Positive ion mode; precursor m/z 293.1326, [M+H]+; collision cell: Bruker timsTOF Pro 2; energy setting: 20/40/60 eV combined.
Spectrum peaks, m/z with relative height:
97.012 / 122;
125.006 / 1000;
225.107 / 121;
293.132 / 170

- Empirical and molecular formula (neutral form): C15H20N2O2S
- Give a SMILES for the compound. Cc1cscc1C(=O)N1CCCN(C(=O)C2CC2)CC1
- What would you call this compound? 1-cyclopropanecarbonyl-4-(4-methylthiophene-3-carbonyl)-1,4-diazepane
